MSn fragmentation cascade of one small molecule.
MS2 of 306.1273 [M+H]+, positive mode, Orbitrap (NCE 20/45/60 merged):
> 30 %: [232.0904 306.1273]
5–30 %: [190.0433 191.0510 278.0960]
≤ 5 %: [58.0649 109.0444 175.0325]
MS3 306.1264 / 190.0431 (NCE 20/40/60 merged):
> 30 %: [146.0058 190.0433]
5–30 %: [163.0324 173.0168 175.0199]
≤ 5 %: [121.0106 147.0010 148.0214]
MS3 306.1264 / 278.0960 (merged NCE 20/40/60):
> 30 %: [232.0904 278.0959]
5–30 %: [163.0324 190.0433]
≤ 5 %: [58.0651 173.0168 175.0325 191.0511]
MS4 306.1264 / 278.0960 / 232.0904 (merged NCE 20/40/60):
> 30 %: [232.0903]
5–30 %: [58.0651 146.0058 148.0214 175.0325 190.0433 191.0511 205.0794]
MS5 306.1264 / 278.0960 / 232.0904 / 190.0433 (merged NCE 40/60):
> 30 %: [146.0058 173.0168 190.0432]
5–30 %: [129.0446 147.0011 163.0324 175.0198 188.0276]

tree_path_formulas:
C15H20N3O2S+, minus C6H12O2 gives C9H8N3S+
C15H20N3O2S+, minus C2H4 gives C13H16N3O2S+, minus CH2O2 gives C12H14N3S+, minus C3H6 gives C9H8N3S+
Question: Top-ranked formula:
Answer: C15H19N3O2S
Question: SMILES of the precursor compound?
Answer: CCCNc1ncnc2sc3c(c12)C(C(=O)OCC)CC3
